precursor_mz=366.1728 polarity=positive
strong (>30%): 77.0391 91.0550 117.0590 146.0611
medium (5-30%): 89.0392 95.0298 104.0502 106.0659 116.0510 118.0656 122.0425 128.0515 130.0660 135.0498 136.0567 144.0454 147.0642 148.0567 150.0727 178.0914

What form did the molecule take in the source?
[M+H]+
Which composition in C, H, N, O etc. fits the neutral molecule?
C20H20FN5O
Assign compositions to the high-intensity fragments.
122.0425 C7H5FN+, 118.0656 C8H8N+, 77.0391 C6H5+
2D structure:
CC1CN(c2cccc(F)c2)CCN1C(=O)c1cn(-c2ccccc2)nn1
Instrument:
Bruker timsTOF Pro 2
CE:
60 eV
Collision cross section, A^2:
191.9
